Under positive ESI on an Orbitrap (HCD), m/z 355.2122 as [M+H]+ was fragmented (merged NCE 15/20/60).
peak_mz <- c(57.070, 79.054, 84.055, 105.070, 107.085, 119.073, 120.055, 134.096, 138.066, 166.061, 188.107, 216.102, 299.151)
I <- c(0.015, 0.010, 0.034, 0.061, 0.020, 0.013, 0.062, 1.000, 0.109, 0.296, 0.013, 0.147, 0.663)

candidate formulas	C16H31FO7 (-1.3 ppm), C20H26N4O2 (-1.8 ppm), C17H35FO2S2 (-3.7 ppm), C15H29F3N4S (-4.5 ppm); 20 CHNOPSFCl formulas within 5 ppm
formula	C20H26N4O2
fragments	299.151 C16H19N4O2+, 216.102 C13H14NO2+, 166.061 C7H8N3O2+, 138.066 C6H8N3O+, 134.096 C9H12N+
smiles	C(=O)(Nc1ccnn1C(C)(C)C)C1CC(=O)N(c2cccc(C)c2C)C1
